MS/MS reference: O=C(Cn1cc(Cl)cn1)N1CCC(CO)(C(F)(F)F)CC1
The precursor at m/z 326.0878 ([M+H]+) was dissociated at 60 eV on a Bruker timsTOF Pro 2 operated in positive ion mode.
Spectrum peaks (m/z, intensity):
major: m/z 115.0063 [C4H4ClN2+]
moderate: m/z 87.9954, 196.0951 [C8H13F3NO+], 166.0843 [C7H11F3N+], 79.0297, 97.0457, 164.0683 [C7H9F3N+], 178.0846 [C8H11F3N+]
minor: m/z 117.0516 [C6H7F2+], 146.0779 [C7H10F2N+], 94.0659, 127.0364 [C4H6F3O+], 144.0627, 182.0796 [C7H11F3NO+], 95.0734 [C6H9N+], 96.0816 [C6H10N+], 79.0551, 136.0372 [C5H5F3N+], 108.0814
